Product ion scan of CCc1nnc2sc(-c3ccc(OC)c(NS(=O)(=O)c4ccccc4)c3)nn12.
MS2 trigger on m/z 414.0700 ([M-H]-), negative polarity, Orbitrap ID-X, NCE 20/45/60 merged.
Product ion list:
dominant [>30%]: 414.068 [C18H16N5O3S2-] / 127.020. intermediate [5-30%]: 208.063 / 207.056 / 141.001 [C6H5O2S-] / 57.975. minor [<5%]: 399.045 [C17H13N5O3S2-] / 334.075 / 272.025 / 99.014 / 63.962 [O2S-].
